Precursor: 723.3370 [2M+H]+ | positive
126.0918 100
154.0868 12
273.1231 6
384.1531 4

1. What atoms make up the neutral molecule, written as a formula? C18H23N3O5
2. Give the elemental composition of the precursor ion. C36H47N6O10+
3. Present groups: ester; amide; lactam; methoxy; benzene ring
4. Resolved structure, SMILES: CCC(C(=O)Nc1cccc(C(=O)NCC(=O)OC)c1)N1CCCC1=O
5. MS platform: Bruker timsTOF Pro 2
6. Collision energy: 60 eV
7. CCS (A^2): 260.1
